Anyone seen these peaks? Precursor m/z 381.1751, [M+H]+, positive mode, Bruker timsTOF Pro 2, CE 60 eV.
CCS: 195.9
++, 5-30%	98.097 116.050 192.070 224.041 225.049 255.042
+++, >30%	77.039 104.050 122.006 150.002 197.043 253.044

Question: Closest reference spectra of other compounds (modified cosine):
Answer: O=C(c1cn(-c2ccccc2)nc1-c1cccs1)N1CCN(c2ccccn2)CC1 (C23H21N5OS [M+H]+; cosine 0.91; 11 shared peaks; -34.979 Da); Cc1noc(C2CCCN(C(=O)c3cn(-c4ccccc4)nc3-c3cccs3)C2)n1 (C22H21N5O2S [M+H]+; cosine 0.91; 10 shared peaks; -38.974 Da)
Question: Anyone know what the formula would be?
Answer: C21H24N4OS
Question: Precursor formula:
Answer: C21H25N4OS+
Question: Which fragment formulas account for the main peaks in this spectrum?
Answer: 253.044 C14H9N2OS+; 225.049 C13H9N2S+; 224.041 C13H8N2S+; 98.097 C6H12N+; 77.039 C6H5+
Question: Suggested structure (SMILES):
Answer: CN1CCC(N(C)C(=O)c2cn(-c3ccccc3)nc2-c2cccs2)CC1
Question: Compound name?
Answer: N-methyl-N-(1-methylpiperidin-4-yl)-1-phenyl-3-(thiophen-2-yl)-1H-pyrazole-4-carboxamide
